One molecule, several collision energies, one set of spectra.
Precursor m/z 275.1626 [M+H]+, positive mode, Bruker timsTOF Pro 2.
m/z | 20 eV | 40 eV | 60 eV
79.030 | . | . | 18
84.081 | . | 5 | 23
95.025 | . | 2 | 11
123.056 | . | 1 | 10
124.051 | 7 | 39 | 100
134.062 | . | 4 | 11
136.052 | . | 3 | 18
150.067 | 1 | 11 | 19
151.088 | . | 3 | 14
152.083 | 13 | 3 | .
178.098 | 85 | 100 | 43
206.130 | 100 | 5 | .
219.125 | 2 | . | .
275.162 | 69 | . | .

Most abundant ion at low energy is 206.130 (C11H16N3O+); at high energy it is 124.051 (C5H6N3O+).
FORMULA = C13H18N6O
SMILES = CCOc1cc(N2CCC(n3ccnn3)CC2)ncn1
